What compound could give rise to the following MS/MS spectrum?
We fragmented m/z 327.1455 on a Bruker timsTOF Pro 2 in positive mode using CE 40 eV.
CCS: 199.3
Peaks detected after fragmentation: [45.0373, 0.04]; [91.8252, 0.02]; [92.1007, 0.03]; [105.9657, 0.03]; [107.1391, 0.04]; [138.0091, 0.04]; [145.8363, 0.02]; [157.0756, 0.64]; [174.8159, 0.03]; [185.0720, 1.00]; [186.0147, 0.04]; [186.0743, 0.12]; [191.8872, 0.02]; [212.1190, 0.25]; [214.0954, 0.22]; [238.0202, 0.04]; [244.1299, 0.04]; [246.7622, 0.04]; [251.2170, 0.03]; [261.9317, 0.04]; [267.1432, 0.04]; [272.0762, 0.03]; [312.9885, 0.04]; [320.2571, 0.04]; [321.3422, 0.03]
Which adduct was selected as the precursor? [M+H]+. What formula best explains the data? C17H18N4O3. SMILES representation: CCN(C(=O)c1ccc2nc(C)c(C)nc2c1)C1CC(=O)NC1=O.
